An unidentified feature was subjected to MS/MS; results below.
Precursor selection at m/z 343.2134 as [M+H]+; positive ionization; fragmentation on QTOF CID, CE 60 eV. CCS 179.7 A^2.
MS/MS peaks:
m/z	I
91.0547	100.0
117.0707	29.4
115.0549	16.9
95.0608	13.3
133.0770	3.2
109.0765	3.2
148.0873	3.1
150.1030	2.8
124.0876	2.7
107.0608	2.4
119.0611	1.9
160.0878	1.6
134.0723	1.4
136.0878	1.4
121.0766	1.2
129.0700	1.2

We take [M+H]+, so the intact neutral weighs 343.2134 - 1.0073 = 342.2061 Da.
Candidates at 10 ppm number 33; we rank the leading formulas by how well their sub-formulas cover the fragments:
C12H26N10S -0.4 ppm, 100%
C19H26N4O2 +1.6 ppm, 100%
C17H25F3N4 +8.7 ppm, 100%
C15H22N10 +9.4 ppm, 100%
Equally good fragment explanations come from C19H26N4O2 and C15H22N10. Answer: C19H26N4O2, with +1.6 ppm error and RDBE 9.
Diagnostic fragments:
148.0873 C8H10N3+, loss of C11H17NO2
133.0770 C8H9N2+, loss of C11H18N2O2
117.0707 C9H9+, loss of C10H18N4O2
115.0549 C9H7+, loss of C10H20N4O2
109.0765 C6H9N2+, loss of C13H18N2O2
95.0608 C5H7N2+, loss of C14H20N2O2
91.0547 C7H7+, loss of C12H20N4O2; benzyl/tropylium
Portions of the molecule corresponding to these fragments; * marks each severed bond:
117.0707 *CC(*)Cc1ccccc1
115.0549 *CC(*)Cc1ccccc1
95.0608 *C(*)c1ccnn1C
91.0547 *Cc1ccccc1
Output: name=(5R,6R)-5-[(1-methoxy-3-phenylpropan-2-yl)amino]-6-(1-methyl-1H-pyrazol-5-yl)piperidin-2-one; formula=C19H26N4O2; smiles=c1ccccc1CC(COC)NC1CCC(=O)NC1c1ccnn1C
